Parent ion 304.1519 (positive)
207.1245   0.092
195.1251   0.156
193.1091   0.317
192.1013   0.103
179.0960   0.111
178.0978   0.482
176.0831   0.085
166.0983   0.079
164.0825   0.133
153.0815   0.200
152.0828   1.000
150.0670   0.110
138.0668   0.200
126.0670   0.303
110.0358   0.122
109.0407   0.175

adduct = [M+H]+
neutral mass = 303.1444
formula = C13H17N7O2
smiles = COc1ccnc(N2CCN(C(=O)Cn3cncn3)CC2)n1
instrument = Bruker timsTOF Pro 2
collision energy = 40 eV
ccs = 162.3
